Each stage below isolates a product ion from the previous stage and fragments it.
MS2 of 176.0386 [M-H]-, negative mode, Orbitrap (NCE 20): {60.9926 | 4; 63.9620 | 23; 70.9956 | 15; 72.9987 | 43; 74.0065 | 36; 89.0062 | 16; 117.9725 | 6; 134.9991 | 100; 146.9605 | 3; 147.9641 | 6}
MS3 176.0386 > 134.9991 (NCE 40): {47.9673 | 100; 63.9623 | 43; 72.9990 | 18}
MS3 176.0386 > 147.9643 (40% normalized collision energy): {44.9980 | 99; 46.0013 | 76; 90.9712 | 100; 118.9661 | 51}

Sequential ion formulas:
C6H10NO3S- -(C3H5)-> C3H5NO3S-
FORMULA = C6H11NO3S
SMILES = C=CC[S+]([O-])CC(N)C(=O)O
NAME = Alliin
